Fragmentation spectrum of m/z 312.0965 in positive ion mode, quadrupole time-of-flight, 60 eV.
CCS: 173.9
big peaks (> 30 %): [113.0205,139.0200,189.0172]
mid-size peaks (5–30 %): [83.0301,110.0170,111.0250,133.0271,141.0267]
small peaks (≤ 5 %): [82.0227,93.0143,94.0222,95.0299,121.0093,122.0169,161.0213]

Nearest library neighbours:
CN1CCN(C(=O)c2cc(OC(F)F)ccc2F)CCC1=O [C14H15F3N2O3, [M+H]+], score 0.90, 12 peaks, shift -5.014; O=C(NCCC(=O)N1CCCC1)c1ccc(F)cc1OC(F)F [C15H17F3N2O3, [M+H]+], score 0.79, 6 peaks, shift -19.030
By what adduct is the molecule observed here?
[M+H]+
Candidate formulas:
C11H22ClN3OS2 (-0.2 ppm), C14H12F3N3O2 (+3.4 ppm), C13H23Cl2NOS (+4.8 ppm), C17H11F2N3O (+7.1 ppm); 52 CHNOPSFCl formulas within 10 ppm
Which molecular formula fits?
C14H12F3N3O2
Which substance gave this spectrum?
4-[5-(difluoromethoxy)-2-fluorobenzoyl]-2H,4H,5H,6H,7H-pyrazolo[4,3-b]pyridine
Enter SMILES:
c12c[nH]nc1CCCN2C(=O)c1cc(OC(F)F)ccc1F
